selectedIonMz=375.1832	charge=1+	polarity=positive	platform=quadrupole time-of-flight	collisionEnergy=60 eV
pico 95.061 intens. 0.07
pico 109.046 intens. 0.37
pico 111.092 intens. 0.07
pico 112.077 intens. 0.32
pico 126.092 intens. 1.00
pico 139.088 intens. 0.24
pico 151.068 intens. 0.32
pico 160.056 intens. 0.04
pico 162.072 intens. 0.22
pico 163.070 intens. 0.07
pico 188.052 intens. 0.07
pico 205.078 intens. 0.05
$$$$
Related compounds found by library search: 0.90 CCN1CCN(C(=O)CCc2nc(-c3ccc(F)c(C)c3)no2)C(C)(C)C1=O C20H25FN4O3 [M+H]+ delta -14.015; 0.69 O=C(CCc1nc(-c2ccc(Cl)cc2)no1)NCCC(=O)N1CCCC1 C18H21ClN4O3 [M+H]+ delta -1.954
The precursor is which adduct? [M+H]+
Molecule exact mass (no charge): 374.1754
Assigned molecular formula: C19H23FN4O3
Top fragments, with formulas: 151.068 C8H8FN2+; 126.092 C7H12NO+; 112.077 C6H10NO+; 109.046 C7H6F+; 95.061 C5H7N2+
Connectivity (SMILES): Cc1cc(-c2noc(CCC(=O)N3CCN(C)C(=O)C3(C)C)n2)ccc1F
